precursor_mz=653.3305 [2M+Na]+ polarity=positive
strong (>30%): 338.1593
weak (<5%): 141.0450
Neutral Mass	315.1695
Formula	C16H21N5O2
Fragments	338.1593 C16H21N5NaO2+
Smiles	c1(-c2noc(CN3CCNC(=O)CC3(C)C)n2)cc(C)ccn1
Instrument	Bruker timsTOF Pro 2
Collision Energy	40 eV
Ccs	240.1
